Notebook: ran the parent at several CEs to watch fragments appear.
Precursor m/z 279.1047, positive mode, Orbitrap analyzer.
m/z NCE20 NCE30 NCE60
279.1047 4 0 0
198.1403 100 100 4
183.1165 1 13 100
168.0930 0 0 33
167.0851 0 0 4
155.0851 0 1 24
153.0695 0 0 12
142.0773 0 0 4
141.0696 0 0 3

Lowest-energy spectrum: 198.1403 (C15H18+) on top. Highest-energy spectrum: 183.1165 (C14H15+) on top.
1. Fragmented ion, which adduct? [M+H]+
2. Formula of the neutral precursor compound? C15H18O3S
3. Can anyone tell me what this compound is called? Gualenic acid
4. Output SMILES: Cc1cc(S(=O)(=O)O)c2c(C)ccc(C(C)C)cc1-2
